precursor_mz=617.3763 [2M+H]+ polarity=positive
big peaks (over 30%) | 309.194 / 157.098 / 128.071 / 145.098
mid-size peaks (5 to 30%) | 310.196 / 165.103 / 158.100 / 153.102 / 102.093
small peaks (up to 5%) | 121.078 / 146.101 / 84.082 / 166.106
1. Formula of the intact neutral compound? C15H24N4O3
2. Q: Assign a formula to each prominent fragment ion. 309.194 C15H25N4O3+, 165.103 C9H13N2O+, 157.098 C7H13N2O2+, 153.102 C8H13N2O+, 145.098 C6H13N2O2+, 128.071 C6H10NO2+, 121.078 C7H9N2+, 102.093 C5H12NO+
3. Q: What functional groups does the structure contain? alcohol, urea, pyrrolidine, pyrazole
4. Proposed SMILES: O=C(NCC1CCCOC1c1cn[nH]c1)N1CCCC1CO
5. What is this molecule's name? (2R)-2-(hydroxymethyl)-N-{[(2RS,3SR)-2-(1H-pyrazol-4-yl)oxan-3-yl]methyl}pyrrolidine-1-carboxamide
6. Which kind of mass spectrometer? Bruker timsTOF Pro 2
7. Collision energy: 40 eV
8. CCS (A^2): 251.4
